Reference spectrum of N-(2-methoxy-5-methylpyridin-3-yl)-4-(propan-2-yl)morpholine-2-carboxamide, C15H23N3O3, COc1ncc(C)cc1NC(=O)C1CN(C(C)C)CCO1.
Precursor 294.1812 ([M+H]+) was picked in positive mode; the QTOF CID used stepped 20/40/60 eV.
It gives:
294.182[100.0]|252.135[16.8]|139.087[44.1]|128.108[45.1]|124.064[29.0]|96.068[3.3]|
95.061[2.7]|86.061[42.8]
